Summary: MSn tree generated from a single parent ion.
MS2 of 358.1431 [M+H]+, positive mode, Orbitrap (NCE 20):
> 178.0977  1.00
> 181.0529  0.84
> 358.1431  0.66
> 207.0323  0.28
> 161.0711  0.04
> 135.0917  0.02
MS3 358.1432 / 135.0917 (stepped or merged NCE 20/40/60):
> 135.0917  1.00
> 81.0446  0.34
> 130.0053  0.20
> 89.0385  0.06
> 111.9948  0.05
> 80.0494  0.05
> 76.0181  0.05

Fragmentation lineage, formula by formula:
C18H21ClN5O+, minus C10H10ClN3O gives C8H11N2+
Question: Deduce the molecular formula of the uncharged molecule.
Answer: C18H20ClN5O
Question: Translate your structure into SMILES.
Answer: CCc1nc2ccc(Cl)cn2c1C(=O)N1CCCC(c2ccn[nH]2)C1
